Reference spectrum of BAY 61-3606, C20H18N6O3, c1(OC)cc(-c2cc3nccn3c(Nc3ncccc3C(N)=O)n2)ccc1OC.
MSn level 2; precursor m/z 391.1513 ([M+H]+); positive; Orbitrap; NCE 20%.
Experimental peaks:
Abundant, 30-100%: 391.1529 [C20H19N6O3+] | Less abundant, 5-30%: 374.1262 [C20H16N5O3+] 229.0977 | Low abundance, 0-5%: 272.1040 228.0887 149.0233
